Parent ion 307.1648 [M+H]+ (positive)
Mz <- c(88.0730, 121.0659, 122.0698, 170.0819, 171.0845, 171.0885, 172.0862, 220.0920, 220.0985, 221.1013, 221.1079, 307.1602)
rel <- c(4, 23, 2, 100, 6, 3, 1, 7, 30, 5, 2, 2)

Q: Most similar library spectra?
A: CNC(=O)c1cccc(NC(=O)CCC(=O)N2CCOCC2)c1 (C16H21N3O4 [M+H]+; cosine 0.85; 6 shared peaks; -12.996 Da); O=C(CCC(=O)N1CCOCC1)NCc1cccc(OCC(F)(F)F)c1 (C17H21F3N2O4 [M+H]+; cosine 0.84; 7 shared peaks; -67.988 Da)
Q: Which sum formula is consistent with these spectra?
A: C16H22N2O4
Q: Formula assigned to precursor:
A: C16H23N2O4+
Q: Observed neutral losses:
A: C4H9NO (morpholine) to 220.0985
Q: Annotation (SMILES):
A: COc1cccc(CNC(=O)CCC(=O)N2CCOCC2)c1
Q: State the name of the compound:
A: N-[(3-methoxyphenyl)methyl]-4-(morpholin-4-yl)-4-oxobutanamide
Q: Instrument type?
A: Bruker timsTOF Pro 2
Q: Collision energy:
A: 20 eV
Q: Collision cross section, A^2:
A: 180.1
